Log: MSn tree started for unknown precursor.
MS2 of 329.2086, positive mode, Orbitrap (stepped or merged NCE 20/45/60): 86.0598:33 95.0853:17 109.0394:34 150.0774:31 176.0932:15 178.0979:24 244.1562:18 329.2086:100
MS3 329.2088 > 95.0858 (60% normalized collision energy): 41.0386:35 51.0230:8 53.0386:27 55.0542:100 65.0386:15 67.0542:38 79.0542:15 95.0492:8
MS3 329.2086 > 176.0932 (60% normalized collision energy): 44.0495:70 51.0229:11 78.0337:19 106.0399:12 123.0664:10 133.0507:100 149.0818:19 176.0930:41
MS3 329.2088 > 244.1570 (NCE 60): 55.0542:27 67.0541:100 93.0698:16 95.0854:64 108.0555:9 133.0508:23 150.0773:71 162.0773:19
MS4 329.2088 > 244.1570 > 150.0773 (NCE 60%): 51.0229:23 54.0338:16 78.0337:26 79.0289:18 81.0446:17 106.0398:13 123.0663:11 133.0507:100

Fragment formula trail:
C17H25N6O+ -(C10H14N6O)-> C7H11+
C17H25N6O+ -(C9H15NO)-> C8H10N5+
- In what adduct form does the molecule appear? [M+H]+
- Which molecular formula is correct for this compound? C17H24N6O
- Deduced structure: n1cnc(N2CCN(C(C)=O)C3(CCCCC3)C2)c2cnn(C)c12
- Name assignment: 1-(4-{1-methyl-1H-pyrazolo[3,4-d]pyrimidin-4-yl}-1,4-diazaspiro[5.5]undecan-1-yl)ethan-1-one
